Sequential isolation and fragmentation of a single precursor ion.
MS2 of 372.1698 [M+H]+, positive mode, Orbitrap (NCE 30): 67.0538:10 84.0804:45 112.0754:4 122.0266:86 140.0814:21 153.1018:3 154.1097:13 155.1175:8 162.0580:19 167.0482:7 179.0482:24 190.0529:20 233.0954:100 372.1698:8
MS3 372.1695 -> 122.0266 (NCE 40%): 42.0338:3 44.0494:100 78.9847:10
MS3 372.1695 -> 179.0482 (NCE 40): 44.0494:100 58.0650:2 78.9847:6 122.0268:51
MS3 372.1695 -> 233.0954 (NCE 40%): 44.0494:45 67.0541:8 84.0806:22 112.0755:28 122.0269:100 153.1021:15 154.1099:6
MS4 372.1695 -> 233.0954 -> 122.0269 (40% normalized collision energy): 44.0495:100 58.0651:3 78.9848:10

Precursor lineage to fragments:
C15H26N5O4S+ -(C12H18N4O2)-> C3H8NO2S+
C15H26N5O4S+ -(C10H15N3O)-> C5H11N2O3S+
C15H26N5O4S+ -(C6H9N3O)-> C9H17N2O3S+ -(C6H9NO)-> C3H8NO2S+
{"formula": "C15H25N5O4S", "smiles": "CN(C)c1nccnc1OC1CCCN(C(=O)CN(C)S(C)(=O)=O)C1"}
